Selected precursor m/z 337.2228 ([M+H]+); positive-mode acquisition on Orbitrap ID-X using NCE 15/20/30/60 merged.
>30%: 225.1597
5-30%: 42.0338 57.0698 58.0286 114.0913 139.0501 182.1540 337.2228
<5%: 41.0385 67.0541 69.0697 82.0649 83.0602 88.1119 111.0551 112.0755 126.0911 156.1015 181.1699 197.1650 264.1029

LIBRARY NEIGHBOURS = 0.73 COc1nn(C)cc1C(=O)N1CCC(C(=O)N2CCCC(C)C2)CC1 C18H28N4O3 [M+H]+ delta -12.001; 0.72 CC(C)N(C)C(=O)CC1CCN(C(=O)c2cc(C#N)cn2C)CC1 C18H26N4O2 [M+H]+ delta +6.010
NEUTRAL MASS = 336.2161
CANDIDATE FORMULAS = C17H28N4O3 (-1.8 ppm), C16H32O7 (+2.1 ppm), C10H28N10OS (-3.9 ppm); 9 CHNOPSFCl formulas within 5 ppm
FORMULA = C17H28N4O3
DIAGNOSTIC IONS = 57.0698 = butyl cation
SMILES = CCCCN(C)C(=O)C1CCN(C(=O)c2cn(C)c(=O)n2C)CC1
